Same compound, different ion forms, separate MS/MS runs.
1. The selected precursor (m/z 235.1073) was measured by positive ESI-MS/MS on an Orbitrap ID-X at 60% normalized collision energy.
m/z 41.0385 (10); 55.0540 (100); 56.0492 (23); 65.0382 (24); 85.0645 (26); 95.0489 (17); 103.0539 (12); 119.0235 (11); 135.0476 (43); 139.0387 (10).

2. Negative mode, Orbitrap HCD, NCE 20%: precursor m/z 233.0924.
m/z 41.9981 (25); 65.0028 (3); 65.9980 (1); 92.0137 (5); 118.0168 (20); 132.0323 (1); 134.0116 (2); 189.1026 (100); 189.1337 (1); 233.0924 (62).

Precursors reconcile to 234.1000 from 235.1073 as [M+H]+, 234.0997 from 233.0924 as [M-H]-.
Question: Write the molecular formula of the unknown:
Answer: C12H14N2O3
Question: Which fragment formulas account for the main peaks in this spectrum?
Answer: from the [M+H]+ precursor, 119.0235 C6H3N2O+, 55.0540 C4H7+, 41.0385 C3H5+
Question: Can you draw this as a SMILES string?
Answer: CC(C)(C)Cc1noc2ncc(C(=O)O)cc12
